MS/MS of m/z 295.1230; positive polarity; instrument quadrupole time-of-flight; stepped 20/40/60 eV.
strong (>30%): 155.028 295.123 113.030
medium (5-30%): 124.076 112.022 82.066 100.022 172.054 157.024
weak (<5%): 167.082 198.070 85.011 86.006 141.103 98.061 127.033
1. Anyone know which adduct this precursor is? [M+H]+
2. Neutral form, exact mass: 294.1150
3. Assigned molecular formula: C13H18N4O2S
4. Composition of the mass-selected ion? C13H19N4O2S+
5. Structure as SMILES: Cc1ncsc1CNC(=O)NC(C)c1c(C)noc1C
6. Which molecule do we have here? 1-[1-(3,5-dimethyl-1,2-oxazol-4-yl)ethyl]-3-[(4-methyl-1,3-thiazol-5-yl)methyl]urea
